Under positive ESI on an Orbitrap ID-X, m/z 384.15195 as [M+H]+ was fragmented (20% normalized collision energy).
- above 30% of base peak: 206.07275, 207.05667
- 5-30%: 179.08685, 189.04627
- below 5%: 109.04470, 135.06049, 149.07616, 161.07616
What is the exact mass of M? 383.1445
Which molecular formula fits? C21H19F2N3O2
Which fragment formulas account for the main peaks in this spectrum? 206.07275 C10H9FN3O+; 189.04627 C10H6FN2O+; 179.08685 C11H12FO+
Structure, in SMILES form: O=C(NC1(c2ccc(F)cc2)CCOCC1)c1ccn(-c2ccccc2F)n1
